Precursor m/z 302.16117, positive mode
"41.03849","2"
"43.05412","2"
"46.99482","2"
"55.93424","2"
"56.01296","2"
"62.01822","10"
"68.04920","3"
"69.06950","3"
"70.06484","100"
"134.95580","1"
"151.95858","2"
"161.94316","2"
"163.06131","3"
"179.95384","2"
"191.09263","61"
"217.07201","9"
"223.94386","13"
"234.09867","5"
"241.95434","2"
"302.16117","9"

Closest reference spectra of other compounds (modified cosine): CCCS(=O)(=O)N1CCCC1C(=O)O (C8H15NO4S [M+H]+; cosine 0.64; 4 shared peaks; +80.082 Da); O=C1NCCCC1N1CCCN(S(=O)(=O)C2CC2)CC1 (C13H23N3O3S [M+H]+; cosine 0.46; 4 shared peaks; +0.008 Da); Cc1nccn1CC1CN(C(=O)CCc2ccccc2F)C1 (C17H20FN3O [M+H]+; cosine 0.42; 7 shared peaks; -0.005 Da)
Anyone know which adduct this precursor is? [M+H]+
Possible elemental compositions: C15H19N5O2 (+0.1 ppm), C15H27NOS2 (+1.6 ppm), C10H22F3N5S (-3.0 ppm), C12H20FN5O3 (-3.7 ppm); 11 CHNOPSFCl formulas within 5 ppm
Empirical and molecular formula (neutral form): C15H19N5O2
Which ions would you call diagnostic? 70.06484 = pyrrolinium (proline/pyrrolidine immonium)
Putative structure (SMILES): c1(OC2CCN(C(=O)NC3CCCC3)C2)nccnc1C#N
Which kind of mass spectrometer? Orbitrap ID-X, MSn scans merged into one pseudo-MS2
CE: merged NCE 20/30/40/60
